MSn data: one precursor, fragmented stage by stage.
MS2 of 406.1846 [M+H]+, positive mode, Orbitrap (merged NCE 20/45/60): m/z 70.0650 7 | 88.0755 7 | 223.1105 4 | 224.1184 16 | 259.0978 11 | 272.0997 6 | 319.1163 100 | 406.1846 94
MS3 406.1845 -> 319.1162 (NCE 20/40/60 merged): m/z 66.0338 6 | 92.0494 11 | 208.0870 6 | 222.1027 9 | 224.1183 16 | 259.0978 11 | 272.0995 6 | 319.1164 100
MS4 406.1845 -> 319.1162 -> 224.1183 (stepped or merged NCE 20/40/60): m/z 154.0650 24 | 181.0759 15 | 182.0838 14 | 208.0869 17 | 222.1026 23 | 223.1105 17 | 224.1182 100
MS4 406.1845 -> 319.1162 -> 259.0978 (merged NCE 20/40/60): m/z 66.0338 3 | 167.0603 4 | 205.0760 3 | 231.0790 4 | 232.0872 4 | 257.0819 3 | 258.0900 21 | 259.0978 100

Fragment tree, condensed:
C20H23F3N5O+ -(C4H9NO)-> C16H14F3N4+ -(F3H3)-> C16H11N4+
{"formula": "C20H22F3N5O", "smiles": "Cc1cc(N2CCN(CCO)CC2)n2nc(C(F)(F)F)c(-c3ccccc3)c2n1"}
